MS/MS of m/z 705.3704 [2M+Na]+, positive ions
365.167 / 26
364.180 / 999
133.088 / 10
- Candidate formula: C20H24FN3O
- Total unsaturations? 10
- Instrument: Bruker timsTOF Pro 2
- Energy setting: 40 eV
- Collision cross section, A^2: 267.4
